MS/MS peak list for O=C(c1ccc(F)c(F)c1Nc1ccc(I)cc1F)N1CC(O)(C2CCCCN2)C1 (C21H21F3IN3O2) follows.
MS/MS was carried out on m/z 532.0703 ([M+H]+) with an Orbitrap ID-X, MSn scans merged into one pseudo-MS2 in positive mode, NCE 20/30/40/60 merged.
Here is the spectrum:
strong (>30%): 84.0804 [C5H10N+] 249.0398 [C13H6F3NO+]
medium (5-30%): 122.0963 [C8H12N+] 140.1069 [C8H14NO+] 200.0307 [C12H4F2N+] 201.0385 [C12H5F2N+] 221.0448 [C12H6F3N+] 229.0335 [C13H5F2NO+]
